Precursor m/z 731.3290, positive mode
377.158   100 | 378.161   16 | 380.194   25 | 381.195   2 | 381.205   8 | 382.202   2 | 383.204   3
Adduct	[2M+Na]+
Formula	C19H22N4O3
Instrument	Bruker timsTOF Pro 2
Collision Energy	40 eV
Ccs	264.2
